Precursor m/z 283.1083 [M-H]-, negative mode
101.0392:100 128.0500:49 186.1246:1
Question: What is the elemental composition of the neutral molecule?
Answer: C16H16N2O3
Question: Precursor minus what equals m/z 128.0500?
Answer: C7H9NO3
Question: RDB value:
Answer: 10
Question: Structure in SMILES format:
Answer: O=C(O)CC1CCCN1C(=O)c1cncc2ccccc12
Question: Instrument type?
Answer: Bruker timsTOF Pro 2
Question: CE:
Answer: 60 eV
Question: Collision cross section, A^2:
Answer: 177.7
